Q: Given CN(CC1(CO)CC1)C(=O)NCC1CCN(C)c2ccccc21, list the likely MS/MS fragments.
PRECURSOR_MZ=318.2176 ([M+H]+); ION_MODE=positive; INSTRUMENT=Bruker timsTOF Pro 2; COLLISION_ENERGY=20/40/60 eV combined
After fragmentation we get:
#Peak m/z  I [%]  annotation
116.107  44  C6H14NO+
118.065  11  C8H8N+
120.081  10  C8H10N+
132.081  22  C9H10N+
144.081  16  C10H10N+
160.113  41  C11H14N+
203.118  100  C12H15N2O+
